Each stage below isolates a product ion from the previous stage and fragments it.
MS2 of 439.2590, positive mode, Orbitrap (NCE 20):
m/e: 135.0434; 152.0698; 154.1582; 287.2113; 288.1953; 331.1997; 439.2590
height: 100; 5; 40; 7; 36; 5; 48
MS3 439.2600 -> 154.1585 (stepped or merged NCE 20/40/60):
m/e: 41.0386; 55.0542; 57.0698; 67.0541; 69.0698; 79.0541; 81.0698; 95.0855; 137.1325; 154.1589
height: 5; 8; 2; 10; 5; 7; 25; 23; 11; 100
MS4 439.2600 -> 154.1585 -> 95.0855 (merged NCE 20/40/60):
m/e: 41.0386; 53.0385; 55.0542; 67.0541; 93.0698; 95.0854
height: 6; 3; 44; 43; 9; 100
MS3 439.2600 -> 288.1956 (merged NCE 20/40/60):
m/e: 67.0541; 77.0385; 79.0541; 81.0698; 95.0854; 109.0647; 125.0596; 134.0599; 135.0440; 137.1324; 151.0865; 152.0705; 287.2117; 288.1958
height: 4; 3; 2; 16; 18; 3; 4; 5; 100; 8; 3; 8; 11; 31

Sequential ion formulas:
C26H35N2O4+ -(C16H15NO4)-> C10H20N+ -(C3H9N)-> C7H11+
C26H35N2O4+ -(C8H9NO2)-> C18H26NO2+
1. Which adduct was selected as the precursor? [M+H]+
2. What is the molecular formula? C26H34N2O4
3. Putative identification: 4-methoxy-N-(3-{[(4-methoxybenzoyl)amino]methyl}-3,5,5-trimethylcyclohexyl)benzamide
4. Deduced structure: COc1ccc(C(=O)NCC2(C)CC(NC(=O)c3ccc(OC)cc3)CC(C)(C)C2)cc1
